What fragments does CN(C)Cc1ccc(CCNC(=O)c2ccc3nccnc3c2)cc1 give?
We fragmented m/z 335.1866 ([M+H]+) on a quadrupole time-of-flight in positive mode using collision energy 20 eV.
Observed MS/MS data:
strong [>30%] | 117.0703 [C9H9+]	290.1296 [C18H16N3O+]	335.1873 [C20H23N4O+]
medium [5-30%] | 157.0405 [C9H5N2O+]
weak [<5%] | 186.0673 [C10H8N3O+]	292.1461 [C18H18N3O+]
CCS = 174.1
